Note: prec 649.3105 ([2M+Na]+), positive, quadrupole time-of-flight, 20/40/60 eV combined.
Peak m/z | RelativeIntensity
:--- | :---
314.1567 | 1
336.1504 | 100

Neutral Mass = 313.1602
Formula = C15H21F2N3O2
